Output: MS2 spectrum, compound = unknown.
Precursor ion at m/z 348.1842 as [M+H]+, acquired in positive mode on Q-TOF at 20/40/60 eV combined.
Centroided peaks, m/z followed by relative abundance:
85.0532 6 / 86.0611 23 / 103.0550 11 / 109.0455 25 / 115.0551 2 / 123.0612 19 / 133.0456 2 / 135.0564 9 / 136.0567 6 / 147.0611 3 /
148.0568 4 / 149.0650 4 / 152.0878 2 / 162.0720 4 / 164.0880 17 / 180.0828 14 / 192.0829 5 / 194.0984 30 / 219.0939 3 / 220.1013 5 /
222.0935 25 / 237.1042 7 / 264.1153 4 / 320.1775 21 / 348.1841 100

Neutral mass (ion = [M+H]+): 348.1842 - 1.0073 = 347.1769 Da.
37 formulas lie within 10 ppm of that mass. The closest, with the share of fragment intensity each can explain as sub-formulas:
C14H23F2N5O3 +0.1 ppm, 68%
C17H22FN5O2 +3.4 ppm, 96%
C12H23ClFN9 +5.8 ppm, 81%
C12H25N7O3S +8.5 ppm, 79%
m/z 86.0611 cannot arise from C12H23ClFN9, but from C17H22FN5O2 it is readily C4H8NO+.
Fragment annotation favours C17H22FN5O2, with a +3.4 ppm error and RDBE of 9.
Top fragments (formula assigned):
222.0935 C12H13FNO2+, loss of C5H10N4
194.0984 C11H13FNO+, loss of C6H10N4O
180.0828 C10H11FNO+, loss of C7H12N4O
164.0880 C10H11FN+, loss of C7H12N4O2
123.0612 C8H8F+, loss of C9H15N5O2
109.0455 C7H6F+, loss of C10H17N5O2; fluorobenzyl
86.0611 C4H8NO+, loss of C13H15FN4O
Matched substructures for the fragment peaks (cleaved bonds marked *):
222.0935 *CC(=O)N1CCOC(c2ccc(F)cc2)C1
180.0828 *N1CCOC(c2ccc(F)cc2)C1
123.0612 *CC(*)c1ccc(F)cc1
109.0455 *C(*)c1ccc(F)cc1
Record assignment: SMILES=CC(C)(C)c1nnnn1CC(=O)N1CCOC(c2ccc(F)cc2)C1; formula=C17H22FN5O2
